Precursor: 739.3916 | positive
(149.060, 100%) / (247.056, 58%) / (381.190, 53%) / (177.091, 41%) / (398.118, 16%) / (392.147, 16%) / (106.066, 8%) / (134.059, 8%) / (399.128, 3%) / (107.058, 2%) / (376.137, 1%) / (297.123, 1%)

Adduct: [2M+Na]+
Formula: C19H26N4O3
Smiles: CC(C)c1noc(C(NC(=O)c2cccn2C2CC2)C2CCOCC2)n1
Instrument: Bruker timsTOF Pro 2
Collision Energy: 60 eV
Ccs: 272.1
